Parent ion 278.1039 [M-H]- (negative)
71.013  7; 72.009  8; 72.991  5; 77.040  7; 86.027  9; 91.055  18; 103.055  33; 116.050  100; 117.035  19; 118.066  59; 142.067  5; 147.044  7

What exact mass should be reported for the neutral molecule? 279.1107. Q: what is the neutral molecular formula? C14H17NO5. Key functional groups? carboxylic acid; amide; benzene ring. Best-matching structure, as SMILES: O=C(O)C(Cc1ccccc1)NC(=O)C1COCCO1. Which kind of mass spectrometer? Bruker timsTOF Pro 2. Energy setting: 60 eV. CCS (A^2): 166.5.
